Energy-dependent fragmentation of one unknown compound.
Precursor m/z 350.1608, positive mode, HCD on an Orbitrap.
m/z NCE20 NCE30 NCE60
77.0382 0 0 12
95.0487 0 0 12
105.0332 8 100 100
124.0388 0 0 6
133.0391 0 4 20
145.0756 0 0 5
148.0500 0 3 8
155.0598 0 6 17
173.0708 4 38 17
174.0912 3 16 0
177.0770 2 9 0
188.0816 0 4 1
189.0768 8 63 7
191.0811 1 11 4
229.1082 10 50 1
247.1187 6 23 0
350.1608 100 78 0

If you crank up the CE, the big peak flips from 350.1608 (C19H20N5O2+) to 105.0332 (C7H5O+).
- What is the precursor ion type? [M+H]+
- Annotate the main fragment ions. 229.1082 C12H13N4O+, 189.0768 C9H9N4O+, 174.0912 C11H12NO+, 173.0708 C10H9N2O+, 155.0598 C10H7N2+, 105.0332 C7H5O+, 77.0382 C6H5+
- Molecular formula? C19H19N5O2
- Deduced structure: Cc1noc(-c2cccnc2N2CCC(NC(=O)c3ccccc3)C2)n1
